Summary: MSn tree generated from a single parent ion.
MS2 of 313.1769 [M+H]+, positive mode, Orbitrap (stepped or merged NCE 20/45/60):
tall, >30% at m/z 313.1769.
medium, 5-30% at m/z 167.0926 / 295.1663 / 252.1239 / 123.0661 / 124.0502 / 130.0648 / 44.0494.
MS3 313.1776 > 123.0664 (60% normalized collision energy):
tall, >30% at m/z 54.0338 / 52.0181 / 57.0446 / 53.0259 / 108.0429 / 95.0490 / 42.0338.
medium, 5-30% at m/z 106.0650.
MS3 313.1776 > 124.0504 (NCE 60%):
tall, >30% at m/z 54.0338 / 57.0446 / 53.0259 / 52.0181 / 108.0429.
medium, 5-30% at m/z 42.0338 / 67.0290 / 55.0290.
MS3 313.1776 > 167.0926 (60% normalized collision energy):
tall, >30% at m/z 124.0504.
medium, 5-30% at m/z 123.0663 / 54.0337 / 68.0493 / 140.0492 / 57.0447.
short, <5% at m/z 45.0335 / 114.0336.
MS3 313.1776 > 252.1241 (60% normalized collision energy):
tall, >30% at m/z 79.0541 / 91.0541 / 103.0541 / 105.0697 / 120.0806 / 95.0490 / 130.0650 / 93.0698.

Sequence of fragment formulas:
C16H21N6O+ -(C2H7NO)-> C14H14N5+
FORMULA: C16H20N6O
NAME: 2-((6-((3,5-dimethylphenyl)amino)-1-methyl-1H-pyrazolo[3,4-d]pyrimidin-4-yl)amino)ethanol
SMILES: c12nc(Nc3cc(C)cc(C)c3)nc(NCCO)c1cnn2C
